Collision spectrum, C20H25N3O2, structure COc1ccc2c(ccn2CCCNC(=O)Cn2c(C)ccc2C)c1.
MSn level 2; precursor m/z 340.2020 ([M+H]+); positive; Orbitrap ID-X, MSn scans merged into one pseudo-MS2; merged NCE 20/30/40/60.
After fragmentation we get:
108.0807 999 C7H10N+
193.1336 818 C11H17N2O+
340.2019 437 C20H26N3O2+
162.0914 351 C10H12NO+
165.1023 114 C9H13N2O+
147.0678 82 C9H9NO+
65.0385 67 C5H5+
118.0651 64 C8H8N+
67.0541 54
93.0572 41 C6H7N+
110.0600 39
119.0729 37 C8H9N+
